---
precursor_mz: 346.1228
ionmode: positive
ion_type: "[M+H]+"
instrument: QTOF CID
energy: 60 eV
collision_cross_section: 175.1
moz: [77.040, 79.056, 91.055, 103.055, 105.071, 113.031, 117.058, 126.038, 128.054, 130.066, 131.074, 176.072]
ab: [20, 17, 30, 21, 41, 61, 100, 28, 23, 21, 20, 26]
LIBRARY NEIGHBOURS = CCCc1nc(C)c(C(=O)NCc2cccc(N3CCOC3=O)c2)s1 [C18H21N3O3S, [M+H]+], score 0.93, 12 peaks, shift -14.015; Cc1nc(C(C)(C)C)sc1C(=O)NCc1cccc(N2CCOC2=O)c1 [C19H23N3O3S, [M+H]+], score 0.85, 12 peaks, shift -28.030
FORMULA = C17H19N3O3S
FRAGMENTS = 117.058 C8H7N+; 113.031 C5H7NS+; 91.055 C7H7+
DIAGNOSTIC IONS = 91.055 = benzyl/tropylium, 77.040 = phenyl
GROUPS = amide, carbamate, benzene ring, thiazole
SMILES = CCc1nc(C)c(C(=O)NCc2cccc(N3CCOC3=O)c2)s1
